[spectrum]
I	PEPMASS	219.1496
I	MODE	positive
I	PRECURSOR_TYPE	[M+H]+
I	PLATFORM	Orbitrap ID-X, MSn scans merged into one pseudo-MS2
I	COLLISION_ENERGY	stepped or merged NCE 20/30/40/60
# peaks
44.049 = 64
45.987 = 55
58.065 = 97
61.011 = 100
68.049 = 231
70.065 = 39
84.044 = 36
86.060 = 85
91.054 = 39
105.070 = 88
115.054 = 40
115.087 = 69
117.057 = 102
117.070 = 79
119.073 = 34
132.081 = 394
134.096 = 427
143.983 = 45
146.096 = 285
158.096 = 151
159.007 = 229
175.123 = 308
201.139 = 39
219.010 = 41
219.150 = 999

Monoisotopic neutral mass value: 218.1419. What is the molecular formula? C13H18N2O. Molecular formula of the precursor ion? C13H19N2O+. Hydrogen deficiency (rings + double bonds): 6. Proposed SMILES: OC1CNCC1N1CCc2ccccc2C1.
